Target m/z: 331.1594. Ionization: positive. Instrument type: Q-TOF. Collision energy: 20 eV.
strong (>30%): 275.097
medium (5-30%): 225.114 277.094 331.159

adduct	[M+H]+
neutral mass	330.1514
candidate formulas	C12H25F2N2O4P (+0.4 ppm), C17H22N4OS (+2.1 ppm), C14H20F6N2 (-2.9 ppm), C16H27ClN2OS (-3.4 ppm), C13H28ClFN2O2S (-6.9 ppm); 45 CHNOPSFCl formulas within 10 ppm
formula	C17H22N4OS
precursor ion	C17H23N4OS+
smiles	Cc1cc2nc(NCCS(=O)C(C)(C)C)c3ccccc3n2n1
